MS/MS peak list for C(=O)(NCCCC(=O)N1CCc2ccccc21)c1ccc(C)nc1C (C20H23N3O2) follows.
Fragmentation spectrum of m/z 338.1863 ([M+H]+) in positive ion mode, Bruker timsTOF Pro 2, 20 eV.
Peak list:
Strong (over 30%):
134.061 [C8H8NO+] 338.187 [C20H24N3O2+]
Medium (5 to 30%):
187.124 [C12H15N2+] 188.108 [C12H14NO+] 219.113 [C12H15N2O2+]
Weak (up to 5%):
106.065 [C7H8N+]
